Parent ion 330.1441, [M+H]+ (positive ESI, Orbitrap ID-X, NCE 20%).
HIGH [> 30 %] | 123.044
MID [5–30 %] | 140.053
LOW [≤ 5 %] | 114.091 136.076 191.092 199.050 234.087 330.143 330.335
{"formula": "C17H19N3O4", "fragments": "199.050 C11H7N2O2+, 136.076 C8H10NO+, 123.044 C7H7O2+", "smiles": "Cc1cc(C(=O)N2CCN(C(=O)c3ncccc3O)CC2)c(C)o1"}
